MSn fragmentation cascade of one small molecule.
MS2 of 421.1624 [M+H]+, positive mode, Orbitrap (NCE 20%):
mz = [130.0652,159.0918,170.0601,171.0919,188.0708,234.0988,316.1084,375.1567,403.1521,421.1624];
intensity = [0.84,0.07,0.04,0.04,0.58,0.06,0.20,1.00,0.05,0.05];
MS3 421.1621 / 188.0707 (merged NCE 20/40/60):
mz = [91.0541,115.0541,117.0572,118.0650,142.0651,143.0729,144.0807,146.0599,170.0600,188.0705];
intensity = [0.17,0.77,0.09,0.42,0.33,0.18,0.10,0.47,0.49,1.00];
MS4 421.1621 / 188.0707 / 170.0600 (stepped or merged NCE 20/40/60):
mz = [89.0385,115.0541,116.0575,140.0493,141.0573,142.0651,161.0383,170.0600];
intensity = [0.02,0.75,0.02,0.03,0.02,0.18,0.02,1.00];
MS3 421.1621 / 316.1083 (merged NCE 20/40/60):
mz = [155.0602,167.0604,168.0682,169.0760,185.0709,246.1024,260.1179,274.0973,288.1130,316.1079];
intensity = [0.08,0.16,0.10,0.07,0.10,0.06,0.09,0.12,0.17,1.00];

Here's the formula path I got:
C21H21N6O4+, minus C10H11N5O2 gives C11H10NO2+, minus H2O gives C11H8NO+
Deduce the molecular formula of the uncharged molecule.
C21H20N6O4
2D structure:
Cn1nnc(-c2ccc(OCC(=O)NC(Cc3c[nH]c4ccccc34)C(=O)O)cc2)n1
